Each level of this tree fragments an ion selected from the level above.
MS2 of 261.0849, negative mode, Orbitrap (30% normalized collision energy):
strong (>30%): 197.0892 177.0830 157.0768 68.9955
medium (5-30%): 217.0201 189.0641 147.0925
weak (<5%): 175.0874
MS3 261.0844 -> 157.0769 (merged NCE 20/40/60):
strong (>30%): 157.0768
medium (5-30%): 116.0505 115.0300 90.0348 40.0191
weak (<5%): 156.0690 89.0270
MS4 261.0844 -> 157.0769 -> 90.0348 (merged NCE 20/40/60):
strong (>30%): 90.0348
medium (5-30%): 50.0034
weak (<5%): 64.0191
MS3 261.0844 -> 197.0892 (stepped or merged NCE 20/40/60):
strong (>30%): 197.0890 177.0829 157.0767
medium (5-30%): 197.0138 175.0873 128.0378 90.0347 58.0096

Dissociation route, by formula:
C11H12F3N2O2- -(CH3F3O2)-> C10H9N2- -(C4H5N)-> C6H4N-
C11H12F3N2O2- -(CHFO2)-> C10H11F2N2-
So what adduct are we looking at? [M-H]-. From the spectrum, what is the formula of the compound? C11H13F3N2O2. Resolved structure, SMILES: c12c(C(F)(F)F)nn(C(CC)C(=O)O)c1CCC2.
